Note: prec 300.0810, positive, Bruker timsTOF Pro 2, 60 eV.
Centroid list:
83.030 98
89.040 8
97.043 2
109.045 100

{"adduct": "[M+H]+", "formula": "C12H14FN3O3S", "name": "2-fluoro-6-methyl-N-[5-(propan-2-yl)-1,3,4-oxadiazol-2-yl]benzene-1-sulfonamide", "smiles": "Cc1cccc(F)c1S(=O)(=O)Nc1nnc(C(C)C)o1"}
